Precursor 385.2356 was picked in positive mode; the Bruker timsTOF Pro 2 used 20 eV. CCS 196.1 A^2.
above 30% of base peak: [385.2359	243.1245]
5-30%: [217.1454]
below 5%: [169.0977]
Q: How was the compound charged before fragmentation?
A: [M+H]+
Q: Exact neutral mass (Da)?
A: 384.2274
Q: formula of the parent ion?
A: C20H29N6O2+
Q: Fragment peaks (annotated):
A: 243.1245 C13H15N4O+; 217.1454 C12H17N4+
Q: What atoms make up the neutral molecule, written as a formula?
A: C20H28N6O2
Q: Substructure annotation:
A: amide, piperidine, pyrazole, pyrimidine
Q: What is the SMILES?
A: Cc1cc(C)nc(-n2cc(C(=O)N3CCCC(CC(N)=O)C3)c(C(C)C)n2)n1
